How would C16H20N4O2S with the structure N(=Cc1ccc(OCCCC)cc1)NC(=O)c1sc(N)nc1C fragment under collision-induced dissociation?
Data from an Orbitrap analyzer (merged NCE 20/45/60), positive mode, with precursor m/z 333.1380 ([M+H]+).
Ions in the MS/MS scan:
- 30-100%: 115.0323,333.1375
- 5-30%: 73.0104,87.0134,88.0213
- 0-5%: 54.0337,113.0167,114.0245,141.0118,158.0384,163.0506
